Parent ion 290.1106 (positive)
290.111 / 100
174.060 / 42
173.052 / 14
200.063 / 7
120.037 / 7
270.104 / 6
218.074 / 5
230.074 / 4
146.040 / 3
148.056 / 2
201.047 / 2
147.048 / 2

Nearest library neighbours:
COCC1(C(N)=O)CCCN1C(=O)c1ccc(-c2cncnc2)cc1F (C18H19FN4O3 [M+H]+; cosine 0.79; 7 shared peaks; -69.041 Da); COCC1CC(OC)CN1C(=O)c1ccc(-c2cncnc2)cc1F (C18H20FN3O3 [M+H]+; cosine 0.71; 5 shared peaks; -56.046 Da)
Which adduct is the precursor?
[M+H]+
Which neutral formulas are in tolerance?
C15H13F2N3O (+2.3 ppm), C9H15N5O6 (+3.8 ppm), C14H18ClF2NO (-4.1 ppm), C7H17F2N5O3S (+4.5 ppm); 31 CHNOPSFCl formulas within 10 ppm
Molecular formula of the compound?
C15H13F2N3O
Identify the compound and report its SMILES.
O=C(NCC1(F)CC1)c1ccc(-c2cncnc2)cc1F
Which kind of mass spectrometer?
Bruker timsTOF Pro 2
Energy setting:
20/40/60 eV combined
CCS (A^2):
178.2
